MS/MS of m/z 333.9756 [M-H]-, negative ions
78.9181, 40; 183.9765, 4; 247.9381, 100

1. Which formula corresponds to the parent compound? C11H14BrNO4S
2. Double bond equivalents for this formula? 5
3. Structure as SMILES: Cc1ccc(Br)cc1S(=O)(=O)NCC(C)C(=O)O
4. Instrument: Bruker timsTOF Pro 2
5. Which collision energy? 40 eV
6. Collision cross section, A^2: 174.4
